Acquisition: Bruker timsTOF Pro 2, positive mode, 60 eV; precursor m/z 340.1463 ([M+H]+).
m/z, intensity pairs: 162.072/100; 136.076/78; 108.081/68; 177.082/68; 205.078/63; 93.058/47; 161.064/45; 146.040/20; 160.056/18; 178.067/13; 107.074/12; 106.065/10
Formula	C19H18FN3O2
Rdbe	12
Smiles	Cc1cc(C(=O)NCc2c(C)cc(C)[nH]c2=O)c2ccc(F)cc2n1
